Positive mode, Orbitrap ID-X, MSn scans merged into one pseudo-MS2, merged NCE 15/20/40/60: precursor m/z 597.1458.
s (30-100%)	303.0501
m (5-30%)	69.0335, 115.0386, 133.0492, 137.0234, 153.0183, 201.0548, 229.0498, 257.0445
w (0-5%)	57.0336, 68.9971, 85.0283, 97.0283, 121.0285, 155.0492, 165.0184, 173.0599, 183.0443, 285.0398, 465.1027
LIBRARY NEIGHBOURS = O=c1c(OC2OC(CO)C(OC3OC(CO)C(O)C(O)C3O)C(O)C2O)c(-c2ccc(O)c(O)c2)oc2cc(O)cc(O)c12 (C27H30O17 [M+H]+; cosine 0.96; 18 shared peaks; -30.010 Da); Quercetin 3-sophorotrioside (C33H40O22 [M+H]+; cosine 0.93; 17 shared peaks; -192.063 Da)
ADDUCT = [M+H]+
NEUTRAL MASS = 596.1377
CANDIDATE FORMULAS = C26H28O16 (+1.3 ppm), C16H32Cl2FN10O5PS (+1.5 ppm), C16H33F4N4O9PS2 (+3.8 ppm), C30H26ClFN2O8 (+3.9 ppm), C17H25FN10O11S (-4.0 ppm); 483 CHNOPSFCl formulas within 5 ppm
FORMULA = C26H28O16
FRAGMENTS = 303.0501 C15H11O7+; 257.0445 C14H9O5+; 165.0184 C8H5O4+; 153.0183 C7H5O4+; 137.0234 C7H5O3+; 133.0492 C5H9O4+; 115.0386 C5H7O3+; 69.0335 C4H5O+
DIAGNOSTIC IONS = 153.0183 = flavonoid A-ring RDA ion (1,3A+)
SMILES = O=c1c(OC2OC(CO)C(O)C(O)C2OC2OCC(O)(CO)C2O)c(-c2ccc(O)c(O)c2)oc2cc(O)cc(O)c12
